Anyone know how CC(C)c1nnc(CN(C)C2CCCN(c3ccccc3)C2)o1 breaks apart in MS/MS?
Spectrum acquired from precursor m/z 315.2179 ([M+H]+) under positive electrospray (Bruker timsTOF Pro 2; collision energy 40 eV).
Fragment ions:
104.0497 (44)
118.0651 (24)
132.0811 (145)
146.0965 (38)
158.0968 (156)
160.1126 (1000)
